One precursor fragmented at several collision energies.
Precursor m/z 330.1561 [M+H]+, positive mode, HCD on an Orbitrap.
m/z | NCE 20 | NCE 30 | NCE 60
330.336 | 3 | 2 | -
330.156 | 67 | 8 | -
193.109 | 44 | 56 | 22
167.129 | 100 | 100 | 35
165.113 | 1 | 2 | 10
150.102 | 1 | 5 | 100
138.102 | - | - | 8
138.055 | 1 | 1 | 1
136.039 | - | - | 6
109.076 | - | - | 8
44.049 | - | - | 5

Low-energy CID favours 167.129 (C8H15N4+), whereas high-energy CID favours 150.102 (C8H12N3+).
{"fragments": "193.109 C9H13N4O+; 167.129 C8H15N4+; 150.102 C8H12N3+", "formula": "C16H19N5O3", "smiles": "O1COc2cc(NC(=O)NCc3cc(C)nc(N(C)C)n3)ccc21"}
